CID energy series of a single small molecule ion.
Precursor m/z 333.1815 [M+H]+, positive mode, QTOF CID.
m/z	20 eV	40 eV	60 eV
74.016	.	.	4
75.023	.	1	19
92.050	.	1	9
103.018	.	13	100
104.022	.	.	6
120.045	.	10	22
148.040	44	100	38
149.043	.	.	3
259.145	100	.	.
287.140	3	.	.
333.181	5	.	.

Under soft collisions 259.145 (C15H19N2O2+) leads; under hard collisions 103.018 (C7H3O+) leads.
Q: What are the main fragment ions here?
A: 259.145 C15H19N2O2+; 148.040 C8H6NO2+; 120.045 C7H6NO+; 103.018 C7H3O+; 75.023 C6H3+
Q: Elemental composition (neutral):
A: C18H24N2O4
Q: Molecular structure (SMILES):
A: C(C)CC1(C(=O)OCC)CCCN1C(=O)c1ccc(C(N)=O)cc1
